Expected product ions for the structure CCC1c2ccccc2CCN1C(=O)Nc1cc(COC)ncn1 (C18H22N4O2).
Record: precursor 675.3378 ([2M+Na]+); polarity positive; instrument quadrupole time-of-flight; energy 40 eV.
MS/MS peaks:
30-100%: m/z 349.164 [C18H22N4NaO2+]
5-30%: m/z 140.143; 197.131; 171.151
CCS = 266.8
